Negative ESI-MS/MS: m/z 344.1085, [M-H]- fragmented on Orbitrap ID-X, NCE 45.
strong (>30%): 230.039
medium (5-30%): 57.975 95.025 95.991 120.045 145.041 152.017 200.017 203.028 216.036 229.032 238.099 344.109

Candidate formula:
C17H19N3O3S
Top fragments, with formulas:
230.039 C11H8N3OS-, 120.045 C7H6NO-, 95.991 C4H2NS-
Tentative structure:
O(CC)C(=O)CCCSc1ccc(NC(=O)c2ccccc2)nn1
